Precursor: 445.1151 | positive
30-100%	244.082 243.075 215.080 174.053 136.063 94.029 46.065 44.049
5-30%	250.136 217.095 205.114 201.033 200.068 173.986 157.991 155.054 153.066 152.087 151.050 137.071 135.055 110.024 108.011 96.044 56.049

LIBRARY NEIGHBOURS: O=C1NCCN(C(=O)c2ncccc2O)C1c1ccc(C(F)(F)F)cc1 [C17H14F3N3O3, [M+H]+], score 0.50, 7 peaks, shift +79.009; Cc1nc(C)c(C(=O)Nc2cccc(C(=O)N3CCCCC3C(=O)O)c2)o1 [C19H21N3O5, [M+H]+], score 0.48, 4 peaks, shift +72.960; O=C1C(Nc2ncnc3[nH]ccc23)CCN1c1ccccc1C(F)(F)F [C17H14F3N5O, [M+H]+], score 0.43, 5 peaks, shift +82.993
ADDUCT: [M+H]+
FORMULA: C18H19F3N4O4S
SMILES: CN(C)S(=O)(=O)c1c[nH]c(C(=O)N2CCNC(=O)C2c2ccc(C(F)(F)F)cc2)c1
INSTRUMENT: Orbitrap ID-X
COLLISION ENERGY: 60% (normalized)
